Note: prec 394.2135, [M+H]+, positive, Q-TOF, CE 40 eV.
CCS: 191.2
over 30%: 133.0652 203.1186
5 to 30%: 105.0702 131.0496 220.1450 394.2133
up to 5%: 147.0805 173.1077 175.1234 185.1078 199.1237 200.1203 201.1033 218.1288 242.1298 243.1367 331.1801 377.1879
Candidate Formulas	C23H27N3O3 (+2.5 ppm), C18H25F2N7O (-6.7 ppm), C13H31N9OS2 (-7.8 ppm); 61 CHNOPSFCl formulas within 10 ppm
Formula	C23H27N3O3
Fragments	220.1450 C12H18N3O+; 203.1186 C12H15N2O+; 199.1237 C13H15N2+; 175.1234 C11H15N2+; 173.1077 C11H13N2+; 133.0652 C9H9O+; 131.0496 C9H7O+; 105.0702 C8H9+
Groups	amide, aniline nitrogen, benzene ring, piperidine
Smiles	NC(=O)C1CCN(c2ccccc2NC(=O)CC2CCOc3ccccc32)CC1
